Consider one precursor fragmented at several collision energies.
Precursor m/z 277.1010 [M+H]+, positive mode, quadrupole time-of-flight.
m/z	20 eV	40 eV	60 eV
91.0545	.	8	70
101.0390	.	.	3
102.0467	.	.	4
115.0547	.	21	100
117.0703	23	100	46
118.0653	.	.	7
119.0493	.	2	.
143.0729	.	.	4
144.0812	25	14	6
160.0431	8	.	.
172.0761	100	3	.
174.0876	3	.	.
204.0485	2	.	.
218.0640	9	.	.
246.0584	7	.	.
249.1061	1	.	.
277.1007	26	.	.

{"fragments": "172.0761 C11H10NO+; 144.0812 C10H10N+; 91.0545 C7H7+", "formula": "C14H16N2O2S", "smiles": "CNC(=O)CSCc1coc(-c2ccc(C)cc2)n1"}
